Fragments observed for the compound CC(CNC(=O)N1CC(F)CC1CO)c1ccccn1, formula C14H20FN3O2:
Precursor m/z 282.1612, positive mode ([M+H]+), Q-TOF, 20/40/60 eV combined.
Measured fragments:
m/z	Rel. Int.
282.1620	3.6
163.0875	100.0
120.0816	61.2
107.0732	2.8
106.0657	4.2
102.0721	2.2
92.0501	13.5
78.0348	2.6
